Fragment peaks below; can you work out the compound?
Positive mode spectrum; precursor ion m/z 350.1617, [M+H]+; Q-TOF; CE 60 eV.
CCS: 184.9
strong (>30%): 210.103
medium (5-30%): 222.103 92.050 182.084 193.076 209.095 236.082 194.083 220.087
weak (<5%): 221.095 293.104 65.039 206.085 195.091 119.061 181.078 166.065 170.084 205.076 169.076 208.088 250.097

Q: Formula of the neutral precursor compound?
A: C19H19N5O2
Q: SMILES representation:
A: O=C(CNC(=O)NC1CC1)Nc1cccc(-c2nc3ccccc3[nH]2)c1
Q: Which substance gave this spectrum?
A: N-[3-(1H-1,3-benzodiazol-2-yl)phenyl]-2-[(cyclopropylcarbamoyl)amino]acetamide
